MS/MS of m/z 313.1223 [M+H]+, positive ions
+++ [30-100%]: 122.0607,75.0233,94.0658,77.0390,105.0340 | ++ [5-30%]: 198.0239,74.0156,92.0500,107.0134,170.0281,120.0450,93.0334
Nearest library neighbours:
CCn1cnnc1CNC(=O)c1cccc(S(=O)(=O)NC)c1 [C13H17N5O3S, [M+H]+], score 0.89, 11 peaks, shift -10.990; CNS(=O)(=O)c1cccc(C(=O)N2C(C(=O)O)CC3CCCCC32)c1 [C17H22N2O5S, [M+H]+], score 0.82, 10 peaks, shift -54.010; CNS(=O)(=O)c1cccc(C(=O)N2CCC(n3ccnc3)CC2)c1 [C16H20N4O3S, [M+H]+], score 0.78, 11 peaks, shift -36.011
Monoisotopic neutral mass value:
312.1144
Formula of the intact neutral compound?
C14H20N2O4S
What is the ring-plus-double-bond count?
6
Which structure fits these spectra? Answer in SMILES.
CCC1CN(C(=O)c2cccc(S(=O)(=O)NC)c2)CCO1
Which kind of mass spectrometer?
Bruker timsTOF Pro 2
CE:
60 eV
